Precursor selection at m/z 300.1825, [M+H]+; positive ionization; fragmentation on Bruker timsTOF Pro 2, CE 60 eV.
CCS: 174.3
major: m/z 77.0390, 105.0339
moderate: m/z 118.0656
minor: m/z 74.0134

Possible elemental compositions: C16H21N5O (+2.0 ppm), C16H29NS2 (+3.6 ppm), C13H27F2NO2S (+7.2 ppm); 17 CHNOPSFCl formulas within 10 ppm. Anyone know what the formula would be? C16H21N5O. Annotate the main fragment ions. 118.0656 C8H8N+, 105.0339 C7H5O+, 77.0390 C6H5+. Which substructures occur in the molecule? amide, benzene ring. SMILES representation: CCC=CCCn1nnc(CN(C)C(=O)c2ccccc2)n1.
